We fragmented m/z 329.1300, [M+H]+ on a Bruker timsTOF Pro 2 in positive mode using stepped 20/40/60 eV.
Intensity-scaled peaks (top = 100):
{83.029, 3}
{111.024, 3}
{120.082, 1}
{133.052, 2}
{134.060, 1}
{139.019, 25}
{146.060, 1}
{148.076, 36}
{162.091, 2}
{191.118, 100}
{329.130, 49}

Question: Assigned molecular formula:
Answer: C18H17FN2O3
Question: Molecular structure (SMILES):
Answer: O=C(c1ccc(F)cc1O)N1CC2CC(C1)c1cccc(=O)n1C2
